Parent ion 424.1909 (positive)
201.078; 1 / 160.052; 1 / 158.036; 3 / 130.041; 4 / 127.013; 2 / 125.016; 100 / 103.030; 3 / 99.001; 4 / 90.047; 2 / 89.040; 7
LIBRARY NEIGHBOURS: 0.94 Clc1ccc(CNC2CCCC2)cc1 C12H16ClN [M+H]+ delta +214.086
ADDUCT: [M+H]+
FORMULA: C23H26ClN5O
FRAGMENTS: 158.036 C8H4N3O+; 125.016 C7H6Cl+; 89.040 C7H5+
SMILES: CC(C)CC1CN(Cc2ccc(Cl)cc2)CCN1C(=O)c1cnc2nccnc2c1
INSTRUMENT: Bruker timsTOF Pro 2
COLLISION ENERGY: 60 eV
CCS: 210.2
